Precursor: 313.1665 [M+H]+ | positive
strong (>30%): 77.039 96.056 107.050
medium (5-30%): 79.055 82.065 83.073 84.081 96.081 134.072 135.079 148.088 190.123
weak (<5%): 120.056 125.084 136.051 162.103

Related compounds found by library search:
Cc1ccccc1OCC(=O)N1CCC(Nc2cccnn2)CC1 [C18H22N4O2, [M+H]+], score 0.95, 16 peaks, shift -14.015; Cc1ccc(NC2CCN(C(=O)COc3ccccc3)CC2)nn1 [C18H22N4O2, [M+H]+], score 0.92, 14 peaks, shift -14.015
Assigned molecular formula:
C17H20N4O2
Parent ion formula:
C17H21N4O2+
Do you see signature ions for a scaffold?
84.081 = tetrahydropyridinium (piperidine type); 77.039 = phenyl
Please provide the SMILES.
O=C(COc1ccccc1)N1CCC(Nc2cccnn2)CC1
MS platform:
Bruker timsTOF Pro 2
CE:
40 eV
Collision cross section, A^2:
166.1
